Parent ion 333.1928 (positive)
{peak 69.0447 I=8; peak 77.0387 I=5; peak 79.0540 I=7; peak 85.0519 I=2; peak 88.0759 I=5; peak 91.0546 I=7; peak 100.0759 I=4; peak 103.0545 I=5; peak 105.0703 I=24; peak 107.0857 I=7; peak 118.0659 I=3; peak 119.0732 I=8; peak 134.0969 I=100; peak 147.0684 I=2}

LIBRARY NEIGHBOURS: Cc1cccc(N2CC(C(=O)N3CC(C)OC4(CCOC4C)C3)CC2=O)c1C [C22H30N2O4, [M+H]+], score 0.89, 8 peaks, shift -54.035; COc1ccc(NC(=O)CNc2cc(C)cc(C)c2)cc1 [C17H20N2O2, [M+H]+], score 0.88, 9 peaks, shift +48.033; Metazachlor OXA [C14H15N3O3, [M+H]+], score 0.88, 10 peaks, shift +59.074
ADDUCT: [M+H]+
FORMULA: C17H24N4O3
SMILES: COCCN(CC(=O)Nc1cccc(C)c1C)Cc1nc(C)no1
INSTRUMENT: Bruker timsTOF Pro 2
COLLISION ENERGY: 60 eV
CCS: 179.5
